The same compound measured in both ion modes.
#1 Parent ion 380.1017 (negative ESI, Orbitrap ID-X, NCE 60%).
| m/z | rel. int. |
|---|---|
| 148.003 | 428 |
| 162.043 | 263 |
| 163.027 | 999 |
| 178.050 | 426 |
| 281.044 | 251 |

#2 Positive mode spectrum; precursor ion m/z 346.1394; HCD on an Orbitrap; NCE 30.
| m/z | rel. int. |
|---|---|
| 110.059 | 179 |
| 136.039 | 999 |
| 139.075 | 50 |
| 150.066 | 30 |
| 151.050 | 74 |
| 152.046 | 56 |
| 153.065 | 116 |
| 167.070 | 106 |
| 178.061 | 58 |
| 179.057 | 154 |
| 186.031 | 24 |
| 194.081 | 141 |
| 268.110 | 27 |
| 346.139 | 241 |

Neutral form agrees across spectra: 345.1323 from 380.1017 as [M+Cl]-; 345.1321 from 346.1394 as [M+H]+.
formula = C17H19N3O5
fragments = from the [M+H]+ precursor, 194.081 C10H12NO3+, 179.057 C9H9NO3+, 153.065 C7H9N2O2+, 136.039 C7H6NO2+, 110.059 C6H8NO+
smiles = COc1cc(OC)c(OC)cc1C=NNC(=O)c1ccc(=O)n(C)c1
